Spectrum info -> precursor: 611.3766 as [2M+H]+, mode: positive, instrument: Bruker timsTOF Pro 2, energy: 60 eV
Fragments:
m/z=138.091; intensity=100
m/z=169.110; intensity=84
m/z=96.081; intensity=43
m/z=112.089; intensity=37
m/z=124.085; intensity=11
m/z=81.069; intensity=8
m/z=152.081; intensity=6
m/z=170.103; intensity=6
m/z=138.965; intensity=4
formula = C15H23N5O2
smiles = c1(C)onc(C)c1C(CC)NCC(=O)Nc1c(C)n[nH]c1C
name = 2-{[1-(3,5-dimethyl-1,2-oxazol-4-yl)propyl]amino}-N-(3,5-dimethyl-1H-pyrazol-4-yl)acetamide
